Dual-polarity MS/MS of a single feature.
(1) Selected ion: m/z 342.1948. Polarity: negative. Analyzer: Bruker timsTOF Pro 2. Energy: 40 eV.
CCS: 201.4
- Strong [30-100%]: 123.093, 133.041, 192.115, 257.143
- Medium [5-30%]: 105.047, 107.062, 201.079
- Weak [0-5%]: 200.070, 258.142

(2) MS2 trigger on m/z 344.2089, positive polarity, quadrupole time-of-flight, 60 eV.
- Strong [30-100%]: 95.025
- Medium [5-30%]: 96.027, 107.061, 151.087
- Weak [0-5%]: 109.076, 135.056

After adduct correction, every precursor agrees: 343.2021 from 342.1948 as [M-H]-, 343.2016 from 344.2089 as [M+H]+.
Formula:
C18H25N5O2
What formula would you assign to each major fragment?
from the [M-H]- precursor, 257.143 C14H17N4O-; 192.115 C10H14N3O-; 133.041 C7H5N2O-; 123.093 C7H11N2-; 107.062 C6H7N2-
Record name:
1-(2-methylpropyl)-N-(4-{[(propan-2-yl)carbamoyl]amino}phenyl)-1H-pyrazole-4-carboxamide
Structure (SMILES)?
CC(C)Cn1cc(C(=O)Nc2ccc(NC(=O)NC(C)C)cc2)cn1
